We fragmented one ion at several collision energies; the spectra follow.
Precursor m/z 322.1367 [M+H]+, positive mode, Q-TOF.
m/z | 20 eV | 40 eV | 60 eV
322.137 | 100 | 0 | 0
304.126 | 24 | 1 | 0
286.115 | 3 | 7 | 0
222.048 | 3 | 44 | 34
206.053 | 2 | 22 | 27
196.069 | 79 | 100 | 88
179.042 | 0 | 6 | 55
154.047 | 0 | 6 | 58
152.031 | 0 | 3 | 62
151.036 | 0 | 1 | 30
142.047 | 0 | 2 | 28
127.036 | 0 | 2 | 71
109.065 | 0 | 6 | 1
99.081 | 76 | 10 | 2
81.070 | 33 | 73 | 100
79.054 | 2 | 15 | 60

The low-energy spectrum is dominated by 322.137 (C16H18F2N3O2+), the high-energy spectrum by 81.070 (C6H9+).
1. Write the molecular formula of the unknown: C16H17F2N3O2
2. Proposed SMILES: CC1(C)CCC(C(=O)Nc2cc(-c3cccc(F)c3F)n[nH]2)O1
